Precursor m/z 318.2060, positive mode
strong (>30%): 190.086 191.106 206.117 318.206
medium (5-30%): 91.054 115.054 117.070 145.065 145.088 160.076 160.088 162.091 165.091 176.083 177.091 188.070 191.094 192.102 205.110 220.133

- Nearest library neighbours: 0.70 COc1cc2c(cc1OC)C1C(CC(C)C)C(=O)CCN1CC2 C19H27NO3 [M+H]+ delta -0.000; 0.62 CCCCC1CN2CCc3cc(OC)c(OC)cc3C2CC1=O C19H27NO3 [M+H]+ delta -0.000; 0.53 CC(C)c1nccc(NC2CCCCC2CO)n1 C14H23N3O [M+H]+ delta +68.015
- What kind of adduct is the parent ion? [M+H]+
- Which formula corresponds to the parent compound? C19H27NO3
- How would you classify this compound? Tetrahydroisoquinolines
- Which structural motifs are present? ketone; methoxy; tertiary amine; benzene ring
- Library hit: Tetrabenazine
- SMILES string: COc1cc2c(cc1OC)C1CC(=O)C(CC(C)C)CN1CC2
- Instrument: Orbitrap ID-X, MSn scans merged into one pseudo-MS2
- CE: merged NCE 20/40/45/60
